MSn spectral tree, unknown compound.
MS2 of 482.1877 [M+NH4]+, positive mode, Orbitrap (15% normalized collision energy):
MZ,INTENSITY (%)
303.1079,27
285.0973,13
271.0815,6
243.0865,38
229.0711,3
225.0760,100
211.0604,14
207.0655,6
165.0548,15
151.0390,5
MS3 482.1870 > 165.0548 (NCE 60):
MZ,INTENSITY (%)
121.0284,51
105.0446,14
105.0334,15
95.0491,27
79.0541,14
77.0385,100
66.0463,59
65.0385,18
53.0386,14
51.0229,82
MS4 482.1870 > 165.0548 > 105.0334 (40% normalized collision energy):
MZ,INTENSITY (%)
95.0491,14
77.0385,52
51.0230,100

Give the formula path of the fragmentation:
C19H32NO13+ -(C10H23NO10)-> C9H9O3+ -(C2H4O2)-> C7H5O+
Formula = C19H28O13
Class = Lipids and lipid-like molecules > Prenol lipids > Terpene glycosides
Np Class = Terpenoids / Monoterpenoids / Secoiridoid monoterpenoids
Smiles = COC(=O)C1=COC(OC2OC(CO)C(O)C(O)C2O)C(C(C)OC(C)=O)C1CC(=O)O
Name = Diderroside
